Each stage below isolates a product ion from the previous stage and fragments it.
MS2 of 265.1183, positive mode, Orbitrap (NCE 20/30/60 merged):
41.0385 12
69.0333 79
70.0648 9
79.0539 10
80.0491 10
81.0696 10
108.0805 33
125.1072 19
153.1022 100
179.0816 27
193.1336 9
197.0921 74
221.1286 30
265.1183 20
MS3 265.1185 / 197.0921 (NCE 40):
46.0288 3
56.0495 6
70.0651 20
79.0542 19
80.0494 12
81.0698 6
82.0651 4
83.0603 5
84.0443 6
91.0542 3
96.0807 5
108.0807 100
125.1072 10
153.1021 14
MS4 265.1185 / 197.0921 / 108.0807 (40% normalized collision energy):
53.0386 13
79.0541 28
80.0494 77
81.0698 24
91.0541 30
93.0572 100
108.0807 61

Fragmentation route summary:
C13H17N2O4+, minus C4H4O gives C9H13N2O3+, minus C2H3NO3 gives C7H10N+
- Anyone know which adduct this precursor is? [M+H]+
- Write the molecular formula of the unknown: C13H16N2O4
- What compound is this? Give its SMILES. C1C(c2ocnc2C(=O)O)CCCN1C(=O)C1CC1
